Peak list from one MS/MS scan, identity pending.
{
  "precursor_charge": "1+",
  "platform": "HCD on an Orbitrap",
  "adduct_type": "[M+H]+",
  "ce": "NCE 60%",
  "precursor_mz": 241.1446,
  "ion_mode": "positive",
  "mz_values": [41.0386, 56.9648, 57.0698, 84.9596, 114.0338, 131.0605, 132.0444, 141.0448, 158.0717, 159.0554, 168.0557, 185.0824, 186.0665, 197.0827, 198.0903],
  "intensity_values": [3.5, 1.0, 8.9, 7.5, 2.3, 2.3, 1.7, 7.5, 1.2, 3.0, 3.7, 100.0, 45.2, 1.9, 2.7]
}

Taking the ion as [M+H]+, the neutral mass is 241.1446 - 1.0073 = 240.1373 Da.
There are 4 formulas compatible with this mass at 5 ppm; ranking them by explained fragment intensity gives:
C14H16N4 -0.7 ppm, 70%
C10H21FO5 +0.1 ppm, 59%
C13H20O4 +4.8 ppm, 6%
m/z 168.0557 -> C10H6N3+ (from C14H16N4); no match within C10H21FO5.
The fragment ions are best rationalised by C14H16N4 (delta -0.7 ppm, RDBE 9).
Annotated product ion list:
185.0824 C10H9N4+, loss of butene (C4H8)
168.0557 C10H6N3+, loss of C4H11N
57.0698 C4H9+, loss of C10H8N4; butyl cation
41.0386 C3H5+, loss of C11H12N4
Bond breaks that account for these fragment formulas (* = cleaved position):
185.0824 *n1cnc2c(N)nc3ccccc3c21
168.0557 *c1nc2ccccc2c2c1ncn2*
57.0698 *CC(C)C
It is Imiquimod, C14H16N4; SMILES string CC(C)Cn1cnc2c(N)nc3ccccc3c21.
Class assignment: Quinolines and derivatives / Imidazoquinolines
